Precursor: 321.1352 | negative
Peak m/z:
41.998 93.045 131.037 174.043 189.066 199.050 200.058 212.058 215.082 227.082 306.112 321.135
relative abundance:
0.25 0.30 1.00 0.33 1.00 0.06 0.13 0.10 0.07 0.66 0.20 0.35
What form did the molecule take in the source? [M-H]-
Provide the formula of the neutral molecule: C18H18N4O2
Looking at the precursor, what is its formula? C18H17N4O2-
What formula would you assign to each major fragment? 306.112 C17H14N4O2-, 227.082 C13H11N2O2-, 212.058 C12H8N2O2-, 200.058 C11H8N2O2-, 189.066 C10H9N2O2-, 174.043 C9H6N2O2-, 93.045 C5H5N2-, 41.998 CNO-
Structurally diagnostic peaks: 41.998 = cyanate
Key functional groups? amide; methoxy; benzene ring; pyridine; indole
Give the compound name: 6-methoxy-N-[1-(pyridin-2-yl)azetidin-3-yl]-1H-indole-2-carboxamide
Molecular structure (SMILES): COc1ccc2cc(C(=O)NC3CN(c4ccccn4)C3)[nH]c2c1
Which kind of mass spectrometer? Orbitrap ID-X
CE: NCE 20/30/60 merged
